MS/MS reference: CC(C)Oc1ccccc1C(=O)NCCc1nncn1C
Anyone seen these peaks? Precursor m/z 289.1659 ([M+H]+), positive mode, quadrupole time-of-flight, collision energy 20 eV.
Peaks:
127.0983; 100 C5H11N4+
247.1196; 82 C12H15N4O2+
163.0759; 76 C10H11O2+
289.1664; 74 C15H21N4O2+
110.0716; 59 C5H8N3+
121.0288; 24 C7H5O2+
145.0654; 10 C10H9O+
169.1451; 7
271.1555; 6 C15H19N4O+
152.1185; 5
229.1089; 4 C12H13N4O+
138.0552; 4 C7H8NO2+
